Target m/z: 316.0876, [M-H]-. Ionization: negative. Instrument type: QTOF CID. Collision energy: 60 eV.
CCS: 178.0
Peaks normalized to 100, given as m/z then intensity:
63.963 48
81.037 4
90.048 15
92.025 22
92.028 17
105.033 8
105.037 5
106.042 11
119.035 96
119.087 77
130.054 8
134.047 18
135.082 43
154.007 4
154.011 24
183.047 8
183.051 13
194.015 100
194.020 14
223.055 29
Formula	C14H15N5O2S
Groups	aniline nitrogen; sulfonamide; benzene ring; pyrimidine
Smiles	CCCc1ccc(S(=O)(=O)Nc2nc3ncccn3n2)cc1
